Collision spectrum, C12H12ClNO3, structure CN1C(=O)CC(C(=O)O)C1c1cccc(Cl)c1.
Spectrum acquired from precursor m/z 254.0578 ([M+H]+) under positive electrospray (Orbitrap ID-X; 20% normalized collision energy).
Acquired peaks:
strong [over 30%]: m/z 236.047, 254.058
medium [5 to 30%]: m/z 58.029, 151.031, 154.042, 177.010, 195.021, 208.052, 210.068
weak [up to 5%]: m/z 223.016
